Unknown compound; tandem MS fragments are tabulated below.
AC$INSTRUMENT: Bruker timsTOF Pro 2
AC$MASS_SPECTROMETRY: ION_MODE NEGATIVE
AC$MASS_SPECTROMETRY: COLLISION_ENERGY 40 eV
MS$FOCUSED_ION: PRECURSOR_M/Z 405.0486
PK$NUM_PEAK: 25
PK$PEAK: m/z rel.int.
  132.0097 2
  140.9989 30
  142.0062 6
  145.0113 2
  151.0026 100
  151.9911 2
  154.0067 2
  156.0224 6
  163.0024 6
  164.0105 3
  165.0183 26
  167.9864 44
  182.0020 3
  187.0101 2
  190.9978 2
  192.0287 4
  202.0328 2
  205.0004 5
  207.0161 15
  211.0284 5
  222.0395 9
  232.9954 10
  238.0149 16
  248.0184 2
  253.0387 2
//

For [M-H]- the neutral molecule weighs 405.0486 + 1.0073 = 406.0559.
Accurate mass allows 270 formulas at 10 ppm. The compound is C19H16ClFN2O3S (+1.1 ppm, 12 rings plus double bonds).
Peak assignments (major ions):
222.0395 C11H9FNOS-, loss of C8H6ClNO2
163.0024 C9H4FS-, loss of C10H11ClN2O3
156.0224 C7H7ClNO-, loss of C12H8FNO2S
151.0026 C8H4FS-, loss of C11H11ClN2O3
142.0062 C6H5ClNO-, loss of C13H10FNO2S
Each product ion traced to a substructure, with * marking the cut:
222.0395 *CN(C)C(=O)c1cc2c(F)cccc2s1
156.0224 *Nc1cc(Cl)ccc1OC
151.0026 *c1cc2c(F)cccc2s1
142.0062 *Nc1cc(Cl)ccc1O*
Compound: c1ccc(F)c2cc(C(=O)N(C)CC(=O)Nc3cc(Cl)ccc3OC)sc12; Formula: C19H16ClFN2O3S
